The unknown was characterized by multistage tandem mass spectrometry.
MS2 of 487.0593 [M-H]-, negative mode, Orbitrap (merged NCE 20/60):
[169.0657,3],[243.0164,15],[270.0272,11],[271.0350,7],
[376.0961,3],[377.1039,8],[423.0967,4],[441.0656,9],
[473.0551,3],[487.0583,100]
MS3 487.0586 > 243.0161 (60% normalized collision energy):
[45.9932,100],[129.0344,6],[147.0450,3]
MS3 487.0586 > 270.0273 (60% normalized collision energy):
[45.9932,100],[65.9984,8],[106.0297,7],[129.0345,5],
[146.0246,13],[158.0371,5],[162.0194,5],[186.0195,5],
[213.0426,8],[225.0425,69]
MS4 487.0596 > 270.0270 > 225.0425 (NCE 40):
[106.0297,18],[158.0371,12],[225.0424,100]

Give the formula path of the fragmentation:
C25H15N2O7S- -(C12H9O2S)-> C13H6N2O5-
1. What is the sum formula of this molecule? C25H16N2O7S
2. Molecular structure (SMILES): c12ccc([N+](=O)[O-])cc1c(=O)c1c(O)cc(NS(=O)(=O)c3ccc(-c4ccccc4)cc3)cc1o2
3. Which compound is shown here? PGAM1-IN-2
